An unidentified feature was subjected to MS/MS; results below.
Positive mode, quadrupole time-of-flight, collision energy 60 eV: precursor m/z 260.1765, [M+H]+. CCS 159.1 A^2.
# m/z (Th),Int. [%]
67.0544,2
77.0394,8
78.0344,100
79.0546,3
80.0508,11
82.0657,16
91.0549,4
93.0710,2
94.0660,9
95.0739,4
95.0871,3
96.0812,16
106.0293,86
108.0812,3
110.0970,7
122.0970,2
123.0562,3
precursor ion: C15H22N3O+
fragments: 106.0293 C6H4NO+; 96.0812 C6H10N+; 78.0344 C5H4N+
formula: C15H21N3O
groups: amide; tertiary amine; pyridine; piperidine
name: 6-methyl-1-(pyridine-4-carbonyl)-decahydro-1,6-naphthyridine
smiles: CN1CCC2C(CCCN2C(=O)c2ccncc2)C1
